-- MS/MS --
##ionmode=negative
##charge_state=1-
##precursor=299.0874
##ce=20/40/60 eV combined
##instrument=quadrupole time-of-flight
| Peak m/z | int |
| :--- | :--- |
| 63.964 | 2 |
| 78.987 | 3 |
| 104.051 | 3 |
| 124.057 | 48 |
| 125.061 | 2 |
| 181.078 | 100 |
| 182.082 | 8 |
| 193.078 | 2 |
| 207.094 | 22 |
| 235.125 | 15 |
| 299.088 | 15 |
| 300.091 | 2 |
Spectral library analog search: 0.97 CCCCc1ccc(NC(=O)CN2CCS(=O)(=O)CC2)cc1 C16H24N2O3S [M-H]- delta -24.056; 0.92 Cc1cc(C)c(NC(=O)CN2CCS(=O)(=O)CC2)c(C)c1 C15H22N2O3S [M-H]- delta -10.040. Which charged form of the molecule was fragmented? [M-H]-. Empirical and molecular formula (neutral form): C13H17FN2O3S. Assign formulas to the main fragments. 235.125 C13H16FN2O-; 207.094 C11H12FN2O-; 181.078 C9H10FN2O-; 124.057 C7H7FN-. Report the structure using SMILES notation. Cc1ccc(NC(=O)CN2CCS(=O)(=O)CC2)cc1F.
